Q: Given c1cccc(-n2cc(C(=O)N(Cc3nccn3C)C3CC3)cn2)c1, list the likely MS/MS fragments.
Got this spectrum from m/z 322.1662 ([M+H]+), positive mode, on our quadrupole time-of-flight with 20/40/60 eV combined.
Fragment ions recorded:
- +++ [30-100%]: 95.061	171.056
- ++ [5-30%]: 77.039	116.050	322.167
- + [0-5%]: 89.039	129.045	143.061	144.045
Ion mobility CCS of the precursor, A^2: 181.1
